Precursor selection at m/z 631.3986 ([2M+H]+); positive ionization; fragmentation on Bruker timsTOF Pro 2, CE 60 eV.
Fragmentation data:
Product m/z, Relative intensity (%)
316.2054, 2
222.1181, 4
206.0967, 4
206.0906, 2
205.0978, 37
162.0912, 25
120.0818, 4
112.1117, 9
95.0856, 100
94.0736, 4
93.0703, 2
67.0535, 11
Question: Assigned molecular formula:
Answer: C18H25N3O2
Question: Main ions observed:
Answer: 205.0978 C11H13N2O2+; 162.0912 C10H12NO+; 112.1117 C7H14N+; 95.0856 C7H11+; 67.0535 C5H7+
Question: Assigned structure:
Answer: CC(=O)Nc1ccc(CCNC(=O)NC(C2CC2)C2CC2)cc1
